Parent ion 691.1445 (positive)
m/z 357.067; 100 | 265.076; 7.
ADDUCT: [2M+Na]+
NEUTRAL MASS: 334.0769
FORMULA: C11H18N4O4S2
RDBE: 5
INSTRUMENT: Bruker timsTOF Pro 2
COLLISION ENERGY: stepped 20/40/60 eV
CCS: 234.7
